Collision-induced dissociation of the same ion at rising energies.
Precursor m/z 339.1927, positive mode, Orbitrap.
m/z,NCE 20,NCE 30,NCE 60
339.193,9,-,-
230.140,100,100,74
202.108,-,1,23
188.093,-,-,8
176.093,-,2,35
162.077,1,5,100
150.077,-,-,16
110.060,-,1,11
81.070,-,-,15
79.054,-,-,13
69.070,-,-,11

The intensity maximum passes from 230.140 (C12H16N5+) at low energy to 162.077 (C7H8N5+) at high energy.
Q: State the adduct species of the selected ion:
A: [M+H]+
Q: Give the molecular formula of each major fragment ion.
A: 230.140 C12H16N5+, 202.108 C10H12N5+, 176.093 C8H10N5+, 162.077 C7H8N5+, 150.077 C6H8N5+, 110.060 C6H8NO+, 81.070 C6H9+, 79.054 C6H7+
Q: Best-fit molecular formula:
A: C18H22N6O
Q: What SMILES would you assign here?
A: Cc1cccnc1OCC1CCN(c2ncnc3c2cnn3C)CC1
